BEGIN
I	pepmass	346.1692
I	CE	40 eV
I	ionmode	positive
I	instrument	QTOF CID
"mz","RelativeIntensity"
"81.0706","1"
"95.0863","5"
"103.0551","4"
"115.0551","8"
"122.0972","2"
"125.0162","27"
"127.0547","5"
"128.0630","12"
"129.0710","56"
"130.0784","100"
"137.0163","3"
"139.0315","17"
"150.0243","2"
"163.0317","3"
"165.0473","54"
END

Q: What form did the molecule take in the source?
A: [M+H]+
Q: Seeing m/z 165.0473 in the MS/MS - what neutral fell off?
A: C9H15N3O
Q: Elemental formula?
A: C19H24ClN3O
Q: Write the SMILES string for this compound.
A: c1cc(Cl)ccc1C1CC(NC(=O)NCC2CCC(C#N)CC2)C1
Q: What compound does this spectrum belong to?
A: 1-[(4-cyanocyclohexyl)methyl]-3-[(1r,3r)-3-(4-chlorophenyl)cyclobutyl]urea
